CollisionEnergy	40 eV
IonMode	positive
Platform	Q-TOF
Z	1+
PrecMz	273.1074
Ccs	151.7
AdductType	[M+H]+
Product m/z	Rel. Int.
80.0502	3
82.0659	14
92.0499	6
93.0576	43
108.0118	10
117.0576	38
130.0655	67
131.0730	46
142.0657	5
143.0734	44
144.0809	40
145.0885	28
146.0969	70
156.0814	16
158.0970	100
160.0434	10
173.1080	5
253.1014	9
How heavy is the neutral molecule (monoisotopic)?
272.0995
Formula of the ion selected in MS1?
C12H18FN2O2S+
Fragment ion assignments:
146.0969 C10H12N+; 145.0885 C10H11N+; 144.0809 C10H10N+; 143.0734 C10H9N+; 131.0730 C9H9N+; 130.0655 C9H8N+; 117.0576 C8H7N+; 93.0576 C6H7N+
Assignment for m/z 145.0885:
C10H11N+
Loss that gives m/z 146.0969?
C2H6FNO2S
Predicted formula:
C12H17FN2O2S
DBE:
5
Moieties:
sulfonamide, pyridine, piperidine
Proposed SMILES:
FC1(Cc2ccccn2)CCN(S(C)(=O)=O)CC1
